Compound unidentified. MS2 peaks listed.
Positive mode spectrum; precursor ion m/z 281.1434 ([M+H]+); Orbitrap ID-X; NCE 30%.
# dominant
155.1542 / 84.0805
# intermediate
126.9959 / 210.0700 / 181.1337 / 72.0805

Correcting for [M+H]+, the parent compound comes out at 281.1434 - 1.0073 = 280.1361 Da.
Entry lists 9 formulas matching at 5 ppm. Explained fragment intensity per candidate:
C13H20N4OS +1.2 ppm, 100%
C12H22ClFN2O2 +2.6 ppm, 96%
C10H21FN4O2S -2.9 ppm, 87%
C11H22FN2O3P +3.3 ppm, 100%
Tied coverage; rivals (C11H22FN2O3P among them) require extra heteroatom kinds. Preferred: C13H20N4OS, +1.2 ppm, RDBE 6.
Annotated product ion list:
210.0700 C9H12N3OS+, loss of pyrrolidine (C4H9N)
181.1337 C10H17N2O+, loss of C3H4N2S
155.1542 C9H19N2+, loss of C4H2N2OS
126.9959 C4H3N2OS+, loss of C9H18N2
84.0805 C5H10N+, loss of C8H11N3OS
72.0805 C4H10N+, loss of C9H11N3OS
Fragment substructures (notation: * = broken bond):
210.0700 *CC1CCCN1C(=O)Nc1nccs1
181.1337 *C(=O)N1CCCC1CN1CCCC1
155.1542 *N1CCCC1CN1CCCC1
126.9959 *C(=O)Nc1nccs1
Formula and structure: C13H20N4OS; O=C(Nc1nccs1)N1CCCC1CN1CCCC1
